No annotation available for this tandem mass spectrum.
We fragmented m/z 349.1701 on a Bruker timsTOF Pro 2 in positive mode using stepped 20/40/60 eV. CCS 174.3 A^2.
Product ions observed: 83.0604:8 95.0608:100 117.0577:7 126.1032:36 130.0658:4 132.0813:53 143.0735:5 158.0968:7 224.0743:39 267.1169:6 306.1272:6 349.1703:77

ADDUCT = [M+H]+
FORMULA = C17H24N4O2S
SMILES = CC(c1cccc(N2CCCS2(=O)=O)c1)N(C)Cc1nccn1C
